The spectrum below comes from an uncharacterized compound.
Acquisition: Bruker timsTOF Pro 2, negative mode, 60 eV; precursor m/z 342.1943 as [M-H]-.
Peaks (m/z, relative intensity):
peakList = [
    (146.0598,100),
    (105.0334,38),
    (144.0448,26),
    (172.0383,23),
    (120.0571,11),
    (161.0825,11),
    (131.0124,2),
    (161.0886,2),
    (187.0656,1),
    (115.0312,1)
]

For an [M-H]- ion, the uncharged species has mass 342.1943 + 1.0073 = 343.2016 Da.
Mass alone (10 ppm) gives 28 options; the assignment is C18H25N5O2, error +2.2 ppm, RDBE 9.
With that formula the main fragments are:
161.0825 C8H9N4-, loss of C10H15NO2
105.0334 C7H5O-, loss of C11H19N5O
Result: N-{1,3-dimethyl-1H-pyrazolo[3,4-b]pyridin-5-yl}-2-(oxan-4-yl)pyrrolidine-1-carboxamide | C18H25N5O2 | Cc1nn(C)c2ncc(NC(=O)N3CCCC3C3CCOCC3)cc12
